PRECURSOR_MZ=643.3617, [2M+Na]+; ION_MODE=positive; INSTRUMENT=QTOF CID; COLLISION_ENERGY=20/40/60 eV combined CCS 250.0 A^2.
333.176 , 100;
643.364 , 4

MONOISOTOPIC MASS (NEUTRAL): 310.1857
Chemical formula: C17H24F2N2O
Which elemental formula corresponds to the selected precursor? C34H48F4N4NaO2+
